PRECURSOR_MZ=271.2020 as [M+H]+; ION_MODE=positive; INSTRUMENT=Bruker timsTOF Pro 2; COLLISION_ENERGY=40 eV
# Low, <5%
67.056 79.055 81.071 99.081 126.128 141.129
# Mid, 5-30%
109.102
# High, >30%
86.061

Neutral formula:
C14H26N2O3
Unsaturation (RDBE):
3
Which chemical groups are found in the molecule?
amide, methoxy, secondary amine, morpholine
Assigned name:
N-(2,2-diethyl-3-methoxycyclobutyl)morpholine-3-carboxamide
In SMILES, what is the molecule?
CCC1(CC)C(NC(=O)C2COCCN2)CC1OC
